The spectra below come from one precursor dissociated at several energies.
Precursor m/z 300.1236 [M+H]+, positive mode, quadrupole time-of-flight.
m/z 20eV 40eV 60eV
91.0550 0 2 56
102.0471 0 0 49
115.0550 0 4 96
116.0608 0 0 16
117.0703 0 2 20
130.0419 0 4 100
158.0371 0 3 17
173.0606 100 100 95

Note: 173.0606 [C11H9O2+] is the top peak at low CE, replaced by 130.0419 [C9H6O+] once the energy is high.
Q: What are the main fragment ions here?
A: 173.0606 C11H9O2+, 158.0371 C10H6O2+, 130.0419 C9H6O+, 117.0703 C9H9+, 115.0550 C9H7+, 102.0471 C8H6+, 91.0550 C7H7+
Q: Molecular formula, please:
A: C17H17NO4
Q: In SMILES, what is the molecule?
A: C#CCC(NC(=O)c1coc2ccc(CC)cc12)C(=O)OC
